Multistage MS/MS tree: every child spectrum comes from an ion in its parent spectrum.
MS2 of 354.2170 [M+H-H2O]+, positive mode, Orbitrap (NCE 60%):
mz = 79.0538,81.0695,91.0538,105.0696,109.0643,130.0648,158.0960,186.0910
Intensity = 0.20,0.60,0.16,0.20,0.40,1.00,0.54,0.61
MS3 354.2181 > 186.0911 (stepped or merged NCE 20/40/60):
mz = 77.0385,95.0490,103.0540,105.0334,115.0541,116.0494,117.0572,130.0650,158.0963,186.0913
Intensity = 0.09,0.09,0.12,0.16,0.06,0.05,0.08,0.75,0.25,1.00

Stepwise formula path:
C21H28N3O2+ -(C9H16N2O)-> C12H12NO+
Determine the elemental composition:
C21H29N3O3
Structure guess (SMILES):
CC(=O)NCC12CC(C(=O)NCCc3ccccc3)(C1)C1(CCNCC1)O2
